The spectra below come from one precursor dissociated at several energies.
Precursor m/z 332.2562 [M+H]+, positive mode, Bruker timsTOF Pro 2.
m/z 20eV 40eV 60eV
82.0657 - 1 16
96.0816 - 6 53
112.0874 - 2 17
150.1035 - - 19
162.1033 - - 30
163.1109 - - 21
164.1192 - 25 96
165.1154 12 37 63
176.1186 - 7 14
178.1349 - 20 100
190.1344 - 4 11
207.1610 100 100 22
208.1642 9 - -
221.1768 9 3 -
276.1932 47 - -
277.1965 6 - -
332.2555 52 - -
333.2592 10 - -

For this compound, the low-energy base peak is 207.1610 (C11H19N4+) and the high-energy base peak is 178.1349 (C10H16N3+).
- Fragment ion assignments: 276.1932 C13H22N7+, 207.1610 C11H19N4+, 190.1344 C11H16N3+, 178.1349 C10H16N3+, 176.1186 C10H14N3+, 165.1154 C8H13N4+, 164.1192 C9H14N3+, 163.1109 C9H13N3+
- Composition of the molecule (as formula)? C17H29N7
- Inferred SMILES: CC(C)c1nc(C2CCCCN2Cc2ncnn2C(C)(C)C)n[nH]1
